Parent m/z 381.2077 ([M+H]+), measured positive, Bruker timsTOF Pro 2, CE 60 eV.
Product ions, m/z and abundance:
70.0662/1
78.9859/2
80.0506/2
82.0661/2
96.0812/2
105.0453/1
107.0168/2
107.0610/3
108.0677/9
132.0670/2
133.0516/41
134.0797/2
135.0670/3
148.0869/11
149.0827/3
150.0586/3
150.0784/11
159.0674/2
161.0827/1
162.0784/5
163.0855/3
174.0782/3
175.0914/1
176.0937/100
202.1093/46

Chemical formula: C17H28N6O2S
Please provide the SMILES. Cc1nc(N2CCN(CCS(C)(=O)=O)CC2)c2cnn(C(C)(C)C)c2n1
